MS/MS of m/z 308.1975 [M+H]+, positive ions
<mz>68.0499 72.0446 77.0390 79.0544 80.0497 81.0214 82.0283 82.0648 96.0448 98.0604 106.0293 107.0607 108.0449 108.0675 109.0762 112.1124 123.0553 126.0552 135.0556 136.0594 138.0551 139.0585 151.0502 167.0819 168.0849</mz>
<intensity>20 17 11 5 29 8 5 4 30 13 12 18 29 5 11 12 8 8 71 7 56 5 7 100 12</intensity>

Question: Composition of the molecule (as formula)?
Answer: C16H25N3O3
Question: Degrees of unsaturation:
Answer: 6
Question: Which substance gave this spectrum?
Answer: methyl 1-[2-(2,6-dimethylpiperidin-1-yl)-2-oxoethyl]-3,5-dimethyl-1H-pyrazole-4-carboxylate
Question: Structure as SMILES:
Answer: COC(=O)c1c(C)nn(CC(=O)N2C(C)CCCC2C)c1C
Question: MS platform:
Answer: Bruker timsTOF Pro 2
Question: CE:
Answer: 60 eV
Question: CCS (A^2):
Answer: 178.0
